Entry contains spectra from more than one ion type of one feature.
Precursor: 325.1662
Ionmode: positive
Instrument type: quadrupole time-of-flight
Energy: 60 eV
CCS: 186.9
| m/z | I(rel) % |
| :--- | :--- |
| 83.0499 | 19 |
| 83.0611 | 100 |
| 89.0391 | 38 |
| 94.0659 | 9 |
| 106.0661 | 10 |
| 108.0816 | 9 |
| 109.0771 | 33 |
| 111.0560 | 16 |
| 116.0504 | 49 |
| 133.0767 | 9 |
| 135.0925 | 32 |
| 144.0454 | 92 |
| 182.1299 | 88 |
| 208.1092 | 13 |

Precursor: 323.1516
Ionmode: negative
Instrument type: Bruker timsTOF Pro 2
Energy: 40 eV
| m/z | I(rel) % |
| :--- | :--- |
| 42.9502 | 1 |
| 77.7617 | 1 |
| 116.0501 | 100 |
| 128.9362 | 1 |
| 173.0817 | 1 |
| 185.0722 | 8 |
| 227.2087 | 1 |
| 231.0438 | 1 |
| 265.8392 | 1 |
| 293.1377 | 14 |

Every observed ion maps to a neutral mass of 324.1589 from 325.1662 as [M+H]+, 324.1589 from 323.1516 as [M-H]-.
1. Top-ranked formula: C18H20N4O2
2. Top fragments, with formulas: from the [M-H]- precursor, 293.1377 C17H17N4O-; 185.0722 C11H9N2O-; 116.0501 C8H6N-
3. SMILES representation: Cn1cncc1C1CC(NC(=O)c2cc3ccccc3[nH]2)CCO1
